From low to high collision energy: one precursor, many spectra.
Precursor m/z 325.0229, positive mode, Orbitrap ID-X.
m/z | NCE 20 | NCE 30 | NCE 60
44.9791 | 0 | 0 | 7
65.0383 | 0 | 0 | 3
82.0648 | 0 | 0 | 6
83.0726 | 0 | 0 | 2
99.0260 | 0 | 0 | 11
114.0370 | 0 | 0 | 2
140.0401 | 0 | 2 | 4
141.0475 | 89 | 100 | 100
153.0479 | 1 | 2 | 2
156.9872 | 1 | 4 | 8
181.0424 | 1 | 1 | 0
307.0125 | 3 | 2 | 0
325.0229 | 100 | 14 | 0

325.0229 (C14H14ClN2OS2+) dominates at low energy and 141.0475 (C6H9N2S+) at high energy.
Q: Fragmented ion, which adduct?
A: [M+H]+
Q: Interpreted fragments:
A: 141.0475 C6H9N2S+
Q: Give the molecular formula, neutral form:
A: C14H13ClN2OS2
Q: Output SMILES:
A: O=C(CSc1ccc(Cl)cc1)Nc1nc2c(s1)CCC2
